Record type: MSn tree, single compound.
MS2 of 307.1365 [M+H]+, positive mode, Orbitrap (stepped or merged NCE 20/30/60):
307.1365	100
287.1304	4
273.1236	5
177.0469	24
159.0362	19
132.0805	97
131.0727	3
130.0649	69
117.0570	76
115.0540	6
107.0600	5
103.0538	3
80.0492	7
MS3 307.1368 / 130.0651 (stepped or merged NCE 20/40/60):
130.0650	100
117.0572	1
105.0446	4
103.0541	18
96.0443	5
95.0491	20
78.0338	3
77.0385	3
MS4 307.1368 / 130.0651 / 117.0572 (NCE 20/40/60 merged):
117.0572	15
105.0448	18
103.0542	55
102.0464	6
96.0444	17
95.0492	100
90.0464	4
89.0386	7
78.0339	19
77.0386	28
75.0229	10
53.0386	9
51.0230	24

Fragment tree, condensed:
C15H17F2N4O+, minus C6H9F2N3O gives C9H8N+, minus CH gives C8H7N+
Give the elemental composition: C15H16F2N4O
Output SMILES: FC(F)c1cc(C(=O)NC(c2cccnc2)C2CC2)nn1C
Known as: N-[cyclopropyl(pyridin-3-yl)methyl]-5-(difluoromethyl)-1-methyl-1H-pyrazole-3-carboxamide
